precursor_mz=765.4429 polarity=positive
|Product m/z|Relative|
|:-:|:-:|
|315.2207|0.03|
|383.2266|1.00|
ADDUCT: [2M+H]+
FORMULA: C19H28F2N4O2
RDBE: 7
INSTRUMENT: Bruker timsTOF Pro 2
COLLISION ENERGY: 20 eV
CCS: 272.2
